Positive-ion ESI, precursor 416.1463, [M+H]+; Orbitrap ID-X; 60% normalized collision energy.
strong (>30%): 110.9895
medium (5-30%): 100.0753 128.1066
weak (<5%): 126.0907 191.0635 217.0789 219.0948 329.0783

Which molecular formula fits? C21H25N3O2S2. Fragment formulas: 128.1066 C7H14NO+, 110.9895 C5H3OS+, 100.0753 C5H10NO+. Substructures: amide; tertiary amine; benzene ring; morpholine; thiophene; thiazole. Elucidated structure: CCc1ccc2nc(N(CCCN3CCOCC3)C(=O)c3cccs3)sc2c1.
